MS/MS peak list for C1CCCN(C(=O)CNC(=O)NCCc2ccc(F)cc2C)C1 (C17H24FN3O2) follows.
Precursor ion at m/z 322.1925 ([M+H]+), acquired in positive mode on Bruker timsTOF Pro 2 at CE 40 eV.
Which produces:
84.080: 5 C5H10N+;
86.096: 100 C5H12N+;
98.097: 4 C6H12N+;
101.034: 12 C3H5N2O2+;
112.076: 7 C6H10NO+;
126.092: 4 C7H12NO+;
137.076: 15 C9H10F+;
143.118: 76 C7H15N2O+;
169.098: 40 C8H13N2O2+
